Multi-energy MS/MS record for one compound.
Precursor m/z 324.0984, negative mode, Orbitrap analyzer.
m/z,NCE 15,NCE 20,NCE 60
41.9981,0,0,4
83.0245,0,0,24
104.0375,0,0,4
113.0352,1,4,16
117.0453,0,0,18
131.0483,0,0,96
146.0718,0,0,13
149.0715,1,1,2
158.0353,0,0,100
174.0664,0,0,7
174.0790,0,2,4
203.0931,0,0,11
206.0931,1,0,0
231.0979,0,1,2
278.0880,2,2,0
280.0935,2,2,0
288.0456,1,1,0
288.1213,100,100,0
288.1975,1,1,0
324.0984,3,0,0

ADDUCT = [M+Cl]-
FRAGMENTS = 288.1213 C12H14N7O2-; 117.0453 C7H5N2-; 113.0352 C4H5N2O2-; 83.0245 C3H3N2O-
FORMULA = C12H15N7O2
SMILES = Cn1nnnc1-c1cccc(NC(=O)CNC(=O)CN)c1
NAME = 2-amino-N-({[3-(1-methyl-1H-1,2,3,4-tetrazol-5-yl)phenyl]carbamoyl}methyl)acetamide
